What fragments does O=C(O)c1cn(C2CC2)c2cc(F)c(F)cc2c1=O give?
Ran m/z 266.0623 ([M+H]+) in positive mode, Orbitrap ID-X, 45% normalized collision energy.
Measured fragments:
# +++ >30%
266.0622 [C13H10F2NO3+] / 41.0384 [C3H5+]
# ++ 5-30%
248.0518 [C13H8F2NO2+] / 180.0617 [C10H8F2N+] / 220.0567 [C12H8F2NO+] / 110.9895
# + <5%
206.0413 [C11H6F2NO+]
